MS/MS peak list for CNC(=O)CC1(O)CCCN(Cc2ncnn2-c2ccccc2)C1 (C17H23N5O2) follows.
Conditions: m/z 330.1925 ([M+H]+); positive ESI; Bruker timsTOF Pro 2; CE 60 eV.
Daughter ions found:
+++ (30-100%): 96.082 [C6H10N+], 108.082 [C7H10N+], 112.077 [C6H10NO+], 136.077 [C8H10NO+]. ++ (5-30%): 80.051 [C5H6N+], 81.071 [C6H9+], 91.055 [C7H7+], 94.066 [C6H8N+], 110.097 [C7H12N+], 124.076 [C7H10NO+], 138.092 [C8H12NO+], 167.119 [C9H15N2O+].
